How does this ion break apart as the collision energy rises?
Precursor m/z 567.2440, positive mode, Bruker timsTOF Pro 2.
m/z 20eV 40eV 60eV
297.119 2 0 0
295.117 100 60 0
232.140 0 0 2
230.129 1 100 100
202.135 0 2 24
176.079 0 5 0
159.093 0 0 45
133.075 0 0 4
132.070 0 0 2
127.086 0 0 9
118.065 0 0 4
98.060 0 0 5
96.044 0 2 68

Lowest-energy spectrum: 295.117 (C14H16N4NaO2+) on top. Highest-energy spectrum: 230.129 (C13H16N3O+) on top.
Adduct: [2M+Na]+
Formula: C14H16N4O2
Smiles: C1CN(C)C(=O)C1N(C)c1nc(-c2ccccc2)no1
Name: 1-methyl-3-[methyl(3-phenyl-1,2,4-oxadiazol-5-yl)amino]pyrrolidin-2-one
